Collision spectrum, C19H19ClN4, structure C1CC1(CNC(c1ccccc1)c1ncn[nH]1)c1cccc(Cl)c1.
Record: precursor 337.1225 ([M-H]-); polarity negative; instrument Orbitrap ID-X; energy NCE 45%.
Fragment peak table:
41.0140; 11.4
68.0247; 33.9 "C2H2N3-"
156.0556; 2.0 "C9H6N3-"
157.0634; 100.0 "C9H7N3-"
158.0713; 16.0 "C9H8N3-"
185.0820; 8.4 "C10H9N4-"
